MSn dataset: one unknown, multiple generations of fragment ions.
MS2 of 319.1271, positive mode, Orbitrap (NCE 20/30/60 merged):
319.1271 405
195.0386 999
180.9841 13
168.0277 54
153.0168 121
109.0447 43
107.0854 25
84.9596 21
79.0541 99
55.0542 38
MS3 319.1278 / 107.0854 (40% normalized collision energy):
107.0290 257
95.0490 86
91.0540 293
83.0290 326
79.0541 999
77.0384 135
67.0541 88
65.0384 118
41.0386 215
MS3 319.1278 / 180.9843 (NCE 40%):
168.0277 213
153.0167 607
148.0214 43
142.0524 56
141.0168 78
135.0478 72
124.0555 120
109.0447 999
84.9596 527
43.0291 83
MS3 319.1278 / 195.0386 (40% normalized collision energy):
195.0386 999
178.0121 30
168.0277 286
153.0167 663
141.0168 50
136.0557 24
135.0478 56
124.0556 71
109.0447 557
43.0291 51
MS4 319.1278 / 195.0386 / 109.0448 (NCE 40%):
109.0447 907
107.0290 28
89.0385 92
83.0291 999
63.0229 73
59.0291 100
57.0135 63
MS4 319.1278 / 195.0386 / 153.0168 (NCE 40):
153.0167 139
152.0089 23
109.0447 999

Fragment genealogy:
C17H20FN2OS+, minus C9H9FN2OS gives C8H11+
C17H20FN2OS+, minus C7H19FO gives C10HN2S+
C17H20FN2OS+, minus C8H12O gives C9H8FN2S+, minus CH2N2 gives C8H6FS+
ADDUCT	[M+H]+
FORMULA	C17H19FN2OS
SMILES	O=C(CCC1CCCC1)Nc1nc(-c2ccc(F)cc2)cs1
